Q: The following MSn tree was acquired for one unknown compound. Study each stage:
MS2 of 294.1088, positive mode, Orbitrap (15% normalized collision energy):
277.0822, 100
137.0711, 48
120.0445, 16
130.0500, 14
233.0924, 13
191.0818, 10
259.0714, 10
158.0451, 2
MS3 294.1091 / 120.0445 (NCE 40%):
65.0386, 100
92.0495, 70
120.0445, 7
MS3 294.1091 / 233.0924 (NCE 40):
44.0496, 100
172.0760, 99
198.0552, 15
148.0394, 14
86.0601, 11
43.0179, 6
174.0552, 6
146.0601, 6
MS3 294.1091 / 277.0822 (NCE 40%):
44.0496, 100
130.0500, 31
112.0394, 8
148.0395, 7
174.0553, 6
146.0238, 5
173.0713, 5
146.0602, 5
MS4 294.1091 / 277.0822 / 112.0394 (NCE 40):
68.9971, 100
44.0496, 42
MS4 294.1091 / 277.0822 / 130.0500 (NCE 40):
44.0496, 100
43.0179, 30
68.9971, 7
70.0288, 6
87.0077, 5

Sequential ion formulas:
C13H16N3O5+, minus C6H10N2O4 gives C7H6NO+
C13H16N3O5+, minus CH3NO2 gives C12H13N2O3+
C13H16N3O5+, minus H3N gives C13H13N2O5+, minus C8H7NO3 gives C5H6NO2+
C13H16N3O5+, minus H3N gives C13H13N2O5+, minus C8H5NO2 gives C5H8NO3+
ADDUCT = [M+H]+
FORMULA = C13H15N3O5
SMILES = O=C(N)c1ccccc1NC(=O)C(C)NC(=O)CC(=O)O
NAME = 3-[[1-(2-carbamoylanilino)-1-oxopropan-2-yl]amino]-3-oxopropanoic acid
REPORTED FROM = Penicillium chrysogenum
